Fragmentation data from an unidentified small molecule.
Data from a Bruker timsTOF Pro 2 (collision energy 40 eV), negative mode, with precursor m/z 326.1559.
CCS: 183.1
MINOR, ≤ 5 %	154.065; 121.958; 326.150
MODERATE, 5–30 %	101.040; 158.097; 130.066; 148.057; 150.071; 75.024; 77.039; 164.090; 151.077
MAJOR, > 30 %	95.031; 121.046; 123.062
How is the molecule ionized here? [M-H]-
State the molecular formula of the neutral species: C20H22FNO2
SMILES: CC(c1cccc(F)c1)N1CCC(c2ccccc2C(=O)O)CC1
